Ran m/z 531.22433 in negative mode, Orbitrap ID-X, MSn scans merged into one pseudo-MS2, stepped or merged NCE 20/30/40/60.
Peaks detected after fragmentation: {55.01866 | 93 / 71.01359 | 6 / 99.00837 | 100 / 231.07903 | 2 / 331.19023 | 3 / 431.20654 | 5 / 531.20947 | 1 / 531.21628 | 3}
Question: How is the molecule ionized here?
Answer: [M-H]-
Question: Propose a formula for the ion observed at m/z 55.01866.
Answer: C3H3O-
Question: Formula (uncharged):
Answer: C28H36O10
Question: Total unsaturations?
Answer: 11
Question: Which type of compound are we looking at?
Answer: Prenol lipids / Terpene lactones
Question: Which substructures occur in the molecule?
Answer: carboxylic acid, ester, lactone
Question: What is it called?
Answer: Dehydroandrographolide succinate
Question: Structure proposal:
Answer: C=C1CCC2C(C)(COC(=O)CCC(=O)O)C(OC(=O)CCC(=O)O)CCC2(C)C1C=CC1=CCOC1=O
